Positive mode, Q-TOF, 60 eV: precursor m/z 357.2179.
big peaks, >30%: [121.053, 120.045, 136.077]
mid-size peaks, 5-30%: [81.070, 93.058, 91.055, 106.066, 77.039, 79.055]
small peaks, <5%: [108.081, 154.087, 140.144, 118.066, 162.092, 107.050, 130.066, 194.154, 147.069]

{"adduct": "[M+H]+", "formula": "C21H28N2O3", "smiles": "COc1ccccc1N1CC(C(=O)N2CCCC3CCCCC32)CC1=O"}
